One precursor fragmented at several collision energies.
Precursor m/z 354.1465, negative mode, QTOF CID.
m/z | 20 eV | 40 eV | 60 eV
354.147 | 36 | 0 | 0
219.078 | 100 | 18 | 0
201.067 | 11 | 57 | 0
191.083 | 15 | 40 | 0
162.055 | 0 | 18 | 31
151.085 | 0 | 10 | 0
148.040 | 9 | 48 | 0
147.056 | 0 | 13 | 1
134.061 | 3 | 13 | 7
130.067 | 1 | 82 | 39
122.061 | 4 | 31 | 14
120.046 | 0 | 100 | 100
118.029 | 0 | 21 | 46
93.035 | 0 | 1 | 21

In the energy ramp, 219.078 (C11H11N2O3-) starts as the base peak and 120.046 (C7H6NO-) ends as it.
Precursor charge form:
[M-H]-
Which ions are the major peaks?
219.078 C11H11N2O3-; 201.067 C11H9N2O2-; 191.083 C10H11N2O2-; 148.040 C8H6NO2-; 147.056 C8H7N2O-; 134.061 C8H8NO-; 130.067 C9H8N-; 122.061 C7H8NO-
Proposed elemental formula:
C19H21N3O4
Resolved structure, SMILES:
Cc1cc(C)c(CNC(=O)CN2C(=O)C(C)Oc3ccccc32)c(=O)[nH]1
